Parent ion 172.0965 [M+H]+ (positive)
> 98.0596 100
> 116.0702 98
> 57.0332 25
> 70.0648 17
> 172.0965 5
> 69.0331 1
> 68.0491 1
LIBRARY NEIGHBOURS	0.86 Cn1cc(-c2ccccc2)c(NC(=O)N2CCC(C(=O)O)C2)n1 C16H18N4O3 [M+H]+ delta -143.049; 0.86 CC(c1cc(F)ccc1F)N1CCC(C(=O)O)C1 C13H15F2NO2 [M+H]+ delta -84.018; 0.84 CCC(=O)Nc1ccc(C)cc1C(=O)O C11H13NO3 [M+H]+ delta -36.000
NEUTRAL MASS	171.0895
FORMULA	C8H13NO3
PRECURSOR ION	C8H14NO3+
FRAGMENTS	116.0702 C5H10NO2+; 98.0596 C5H8NO+; 70.0648 C4H8N+; 57.0332 C3H5O+
DIAGNOSTIC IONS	70.0648 = pyrrolinium (proline/pyrrolidine immonium)
GROUPS	carboxylic acid; amide; pyrrolidine
SMILES	C1(C(=O)O)CCN(C(=O)CC)C1
INSTRUMENT	Orbitrap ID-X
COLLISION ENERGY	30% (normalized)
